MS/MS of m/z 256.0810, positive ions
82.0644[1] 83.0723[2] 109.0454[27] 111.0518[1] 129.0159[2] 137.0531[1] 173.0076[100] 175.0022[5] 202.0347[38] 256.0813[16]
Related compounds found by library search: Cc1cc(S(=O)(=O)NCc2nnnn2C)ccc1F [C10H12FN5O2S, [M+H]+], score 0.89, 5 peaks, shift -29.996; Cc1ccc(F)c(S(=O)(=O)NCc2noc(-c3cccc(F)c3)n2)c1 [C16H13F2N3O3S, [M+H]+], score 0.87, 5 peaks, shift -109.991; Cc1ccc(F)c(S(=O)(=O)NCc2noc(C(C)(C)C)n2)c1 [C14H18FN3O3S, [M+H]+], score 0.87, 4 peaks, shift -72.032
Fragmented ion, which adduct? [M+H-H2O]+
Which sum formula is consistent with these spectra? C12H16FNO3S
Elemental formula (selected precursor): C12H15FNO2S+
Fragment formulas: 202.0347 C8H9FNO2S+, 173.0076 C7H6FO2S+, 109.0454 C7H6F+
What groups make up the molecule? alcohol; sulfonamide; benzene ring; piperidine; aryl fluoride
SMILES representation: c1(S(=O)(=O)N2CCC(O)CC2)ccc(F)cc1C
Instrument: Bruker timsTOF Pro 2
Which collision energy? 20 eV
Collision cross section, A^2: 148.4
